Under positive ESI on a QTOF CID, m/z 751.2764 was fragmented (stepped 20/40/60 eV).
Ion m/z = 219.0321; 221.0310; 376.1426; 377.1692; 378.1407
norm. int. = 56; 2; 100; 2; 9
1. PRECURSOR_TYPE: [2M+H]+
2. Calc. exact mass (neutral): 375.1350
3. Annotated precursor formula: C38H45Cl2N6O6+
4. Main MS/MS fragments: 376.1426 C19H23ClN3O3+; 219.0321 C11H8ClN2O+
5. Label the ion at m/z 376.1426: C19H23ClN3O3+
6. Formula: C19H22ClN3O3
7. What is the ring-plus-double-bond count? 10
8. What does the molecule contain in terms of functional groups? carboxylic acid; amide; benzene ring; piperidine; pyrazole; aryl chloride
9. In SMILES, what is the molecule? Cc1cn(-c2ccccc2Cl)nc1C(=O)N1CCCC(CCC(=O)O)C1
